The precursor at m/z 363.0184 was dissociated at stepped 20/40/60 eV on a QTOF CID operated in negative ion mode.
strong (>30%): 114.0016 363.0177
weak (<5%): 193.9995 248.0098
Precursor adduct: [M-H]-. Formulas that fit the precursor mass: C14H12ClF3N2O2S (-0.9 ppm), C11H19Cl2O7P (+3.1 ppm), C9H10ClFN8O3S (-3.4 ppm), C20H10ClFN2S (+5.4 ppm); 169 CHNOPSFCl formulas within 10 ppm. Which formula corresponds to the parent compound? C14H12ClF3N2O2S. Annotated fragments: 114.0016 C4H4NOS-. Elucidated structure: Cc1csc(=O)n1CCC(=O)Nc1ccc(Cl)c(C(F)(F)F)c1.
